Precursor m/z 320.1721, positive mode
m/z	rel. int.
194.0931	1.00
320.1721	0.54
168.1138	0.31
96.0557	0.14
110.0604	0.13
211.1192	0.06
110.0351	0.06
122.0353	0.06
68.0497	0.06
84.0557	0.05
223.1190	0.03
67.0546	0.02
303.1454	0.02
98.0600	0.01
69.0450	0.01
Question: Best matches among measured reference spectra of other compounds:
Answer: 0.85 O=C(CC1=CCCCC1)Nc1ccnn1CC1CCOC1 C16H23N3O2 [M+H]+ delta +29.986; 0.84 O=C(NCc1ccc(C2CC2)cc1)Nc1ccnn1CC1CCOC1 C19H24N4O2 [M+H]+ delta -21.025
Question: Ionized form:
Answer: [M+H]+
Question: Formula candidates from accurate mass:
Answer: C15H21N5O3 (+1.2 ppm), C10H24F3N5OS (-1.7 ppm), C10H22ClN9O (+3.9 ppm), C15H21F4N3 (-7.3 ppm); 20 CHNOPSFCl formulas within 10 ppm
Question: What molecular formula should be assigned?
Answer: C15H21N5O3
Question: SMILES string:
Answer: C1(Cn2nccc2NC(=O)NCc2c(C)noc2C)CCOC1
Question: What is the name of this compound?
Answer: 3-[(3,5-dimethyl-1,2-oxazol-4-yl)methyl]-1-{1-[(oxolan-3-yl)methyl]-1H-pyrazol-5-yl}urea
Question: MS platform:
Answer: Bruker timsTOF Pro 2
Question: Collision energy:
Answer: 20/40/60 eV combined
Question: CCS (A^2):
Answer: 174.5
